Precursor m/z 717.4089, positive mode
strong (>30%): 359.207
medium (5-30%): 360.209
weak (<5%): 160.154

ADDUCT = [2M+H]+
NEUTRAL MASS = 358.2005
FORMULA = C19H26N4O3
FRAGMENTS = 359.207 C19H27N4O3+
INSTRUMENT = Bruker timsTOF Pro 2
COLLISION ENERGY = 20 eV
CCS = 267.3
